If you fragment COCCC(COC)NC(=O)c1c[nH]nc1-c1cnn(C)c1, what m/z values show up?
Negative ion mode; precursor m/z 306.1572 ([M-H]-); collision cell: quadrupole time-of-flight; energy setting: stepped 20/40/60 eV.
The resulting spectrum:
strong (>30%): 306.1576 147.0675
medium (5-30%): 131.0353 106.0422 105.0338
weak (<5%): 265.1291 120.0587
